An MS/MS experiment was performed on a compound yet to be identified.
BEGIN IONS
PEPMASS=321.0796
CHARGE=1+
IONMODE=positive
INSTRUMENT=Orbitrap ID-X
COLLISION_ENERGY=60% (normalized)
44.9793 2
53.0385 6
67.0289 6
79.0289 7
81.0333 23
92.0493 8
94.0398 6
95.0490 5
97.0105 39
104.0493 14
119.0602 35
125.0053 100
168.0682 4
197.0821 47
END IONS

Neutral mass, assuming [M+H]+: 321.0796 - 1.0073 = 320.0723 Da.
Considering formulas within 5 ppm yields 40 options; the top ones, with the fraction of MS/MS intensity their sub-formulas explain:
C9H16N6O3S2 -0.6 ppm, 100%
C17H12N4OS -2.7 ppm, 100%
C10H17N4O4PS +4.7 ppm, 100%
Explained-intensity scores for C17H12N4OS and C9H16N6O3S2 are indistinguishable; the molecular formula is C17H12N4OS (-2.7 ppm, RDBE 14).
Assign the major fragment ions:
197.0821 C11H9N4+, loss of C6H4OS
125.0053 C6H5OS+, loss of C11H8N4
97.0105 C5H5S+, loss of C12H8N4O
95.0490 C6H7O+, loss of C11H6N4S
Possible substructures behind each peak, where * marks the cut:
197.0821 *c1ccc2nnc(-c3ccccc3)n2n1
125.0053 *Sc1ccc(O)cc1
95.0490 *c1ccc(O)cc1
Everything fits Oc1ccc(Sc2ccc3nnc(-c4ccccc4)n3n2)cc1, a C17H12N4OS molecule.
